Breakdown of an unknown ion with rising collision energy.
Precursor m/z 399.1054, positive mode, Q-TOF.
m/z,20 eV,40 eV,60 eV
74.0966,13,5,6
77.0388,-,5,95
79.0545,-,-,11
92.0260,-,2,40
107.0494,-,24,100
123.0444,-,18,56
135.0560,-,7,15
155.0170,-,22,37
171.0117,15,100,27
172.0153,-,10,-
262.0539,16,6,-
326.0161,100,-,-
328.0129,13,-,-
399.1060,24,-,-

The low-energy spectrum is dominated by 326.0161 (C13H12NO5S2+), the high-energy spectrum by 107.0494 (C7H7O+).
Adduct	[M+H]+
Fragments	326.0161 C13H12NO5S2+, 262.0539 C13H12NO3S+, 171.0117 C7H7O3S+, 155.0170 C7H7O2S+, 107.0494 C7H7O+, 92.0260 C6H4O+, 79.0545 C6H7+, 77.0388 C6H5+
Formula	C17H22N2O5S2
Name	N,N-diethyl-4-(4-methoxybenzenesulfonamido)benzene-1-sulfonamide
Smiles	CCN(CC)S(=O)(=O)c1ccc(NS(=O)(=O)c2ccc(OC)cc2)cc1
